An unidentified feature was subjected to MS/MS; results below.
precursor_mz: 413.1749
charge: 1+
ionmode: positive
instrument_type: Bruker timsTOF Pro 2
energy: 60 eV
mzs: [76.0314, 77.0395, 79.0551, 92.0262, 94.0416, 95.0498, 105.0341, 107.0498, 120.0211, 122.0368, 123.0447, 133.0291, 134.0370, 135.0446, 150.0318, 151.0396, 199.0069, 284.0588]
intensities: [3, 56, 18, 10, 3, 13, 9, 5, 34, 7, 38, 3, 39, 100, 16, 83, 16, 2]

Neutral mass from [M+H]+: 413.1749 - 1.0073 = 412.1676 Da.
Mass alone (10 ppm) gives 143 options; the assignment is C19H28N2O6S, error +2.0 ppm, RDBE 7.
Subformula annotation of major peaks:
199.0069 C8H7O4S+, loss of C11H22N2O2
135.0446 C8H7O2+, loss of C11H22N2O4S; methylenedioxybenzyl or methoxybenzoyl
134.0370 C8H6O2+, loss of C11H23N2O4S
123.0447 C7H7O2+, loss of C12H22N2O4S
105.0341 C7H5O+, loss of C12H24N2O5S; benzoyl
95.0498 C6H7O+, loss of C13H22N2O5S
92.0262 C6H4O+, loss of C13H25N2O5S
79.0551 C6H7+, loss of C13H22N2O6S
77.0395 C6H5+, loss of C13H24N2O6S; phenyl
Which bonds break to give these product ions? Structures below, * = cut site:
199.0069 *C(=O)c1cc(S(*)(=O)=O)ccc1OC
135.0446 *C(=O)c1cc(*)ccc1OC
134.0370 *C(=O)c1cc(*)ccc1OC
105.0341 *c1ccc(OC)c(*)c1
Best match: C(C)C1CN(C(=O)c2cc(S(=O)(=O)N3CCOCC3)ccc2OC)CCCO1 [C19H28N2O6S]
